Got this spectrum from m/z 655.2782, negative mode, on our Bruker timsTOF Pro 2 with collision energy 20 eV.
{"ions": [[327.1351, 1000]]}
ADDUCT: [2M-H]-
NEUTRAL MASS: 328.1423
FORMULA: C18H20N2O4
FRAGMENTS: 327.1351 C18H19N2O4-
RDBE: 10
